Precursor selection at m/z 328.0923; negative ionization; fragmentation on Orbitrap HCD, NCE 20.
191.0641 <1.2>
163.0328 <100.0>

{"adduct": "[M-H]-", "formula": "C17H16FN3OS", "smiles": "c1cc(F)ccc1NC(=O)CCSc1nc(C)cc(C)c1C#N"}
